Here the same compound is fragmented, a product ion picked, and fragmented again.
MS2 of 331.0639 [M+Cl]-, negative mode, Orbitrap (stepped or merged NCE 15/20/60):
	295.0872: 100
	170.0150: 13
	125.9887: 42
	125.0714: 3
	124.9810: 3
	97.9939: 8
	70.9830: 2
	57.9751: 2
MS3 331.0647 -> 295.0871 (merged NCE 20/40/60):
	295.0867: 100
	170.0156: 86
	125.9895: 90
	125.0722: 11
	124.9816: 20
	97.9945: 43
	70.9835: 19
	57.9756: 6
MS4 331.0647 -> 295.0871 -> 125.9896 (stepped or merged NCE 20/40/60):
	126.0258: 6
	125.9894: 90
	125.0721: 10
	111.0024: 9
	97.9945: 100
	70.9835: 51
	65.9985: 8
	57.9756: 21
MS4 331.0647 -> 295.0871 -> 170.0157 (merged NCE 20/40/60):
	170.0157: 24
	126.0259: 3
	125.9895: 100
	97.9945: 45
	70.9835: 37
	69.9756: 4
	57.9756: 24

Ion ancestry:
C12H16ClN4O3S- -(ClH)-> C12H15N4O3S-
1. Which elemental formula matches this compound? C12H16N4O3S
2. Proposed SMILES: C1CCC(CNc2nn3cnc(C(=O)OCC)c3s2)O1
